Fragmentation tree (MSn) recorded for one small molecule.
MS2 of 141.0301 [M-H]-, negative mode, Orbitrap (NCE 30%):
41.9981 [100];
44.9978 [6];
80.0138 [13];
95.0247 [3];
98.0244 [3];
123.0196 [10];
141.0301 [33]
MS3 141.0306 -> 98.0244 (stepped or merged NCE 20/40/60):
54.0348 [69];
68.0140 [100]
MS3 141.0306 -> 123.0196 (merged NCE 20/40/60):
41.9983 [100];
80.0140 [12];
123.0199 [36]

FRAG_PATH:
C5H5N2O3- -(CHNO)-> C4H4NO2-
C5H5N2O3- -(H2O)-> C5H3N2O2-
{"formula": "C5H6N2O3", "smiles": "O=c1[nH]cc(CO)c(=O)[nH]1", "name": "5-Hydroxymethyluracil"}
